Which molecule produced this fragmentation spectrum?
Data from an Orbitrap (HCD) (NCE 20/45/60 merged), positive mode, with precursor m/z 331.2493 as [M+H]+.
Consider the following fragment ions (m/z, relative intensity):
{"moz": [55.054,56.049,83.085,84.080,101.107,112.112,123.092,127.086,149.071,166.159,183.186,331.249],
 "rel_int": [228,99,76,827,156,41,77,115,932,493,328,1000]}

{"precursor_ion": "C19H31N4O+", "formula": "C19H30N4O", "rdbe": "7", "smiles": "Cc1ccc(NC(=O)NCC2CCCN2C2CCCCC2)c(C)n1"}
